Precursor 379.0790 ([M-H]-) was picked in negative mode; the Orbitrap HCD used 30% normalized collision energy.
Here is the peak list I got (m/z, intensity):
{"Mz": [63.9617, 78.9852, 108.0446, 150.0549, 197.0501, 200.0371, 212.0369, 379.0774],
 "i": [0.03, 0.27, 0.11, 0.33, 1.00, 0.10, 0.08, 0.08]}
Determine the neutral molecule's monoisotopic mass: 380.0864. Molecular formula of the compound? C17H20N2O4S2. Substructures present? aniline nitrogen; sulfonamide; benzene ring. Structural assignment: Cc1ccc(S(=O)(=O)N2CCc3ccccc32)c(C)c1NS(C)(=O)=O.
